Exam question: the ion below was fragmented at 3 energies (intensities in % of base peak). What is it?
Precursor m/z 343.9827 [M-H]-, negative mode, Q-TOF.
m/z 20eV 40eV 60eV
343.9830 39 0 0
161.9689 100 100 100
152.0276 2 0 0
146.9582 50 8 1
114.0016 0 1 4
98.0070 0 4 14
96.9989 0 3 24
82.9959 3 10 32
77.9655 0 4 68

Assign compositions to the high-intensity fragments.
161.9689 C4H4NO2S2-, 146.9582 C4H3O2S2-, 82.9959 C4H3S-, 77.9655 NO2S-
Based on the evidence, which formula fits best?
C13H12ClNO4S2
Q: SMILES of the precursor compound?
O=C(O)CC(NS(=O)(=O)c1ccsc1)c1cccc(Cl)c1
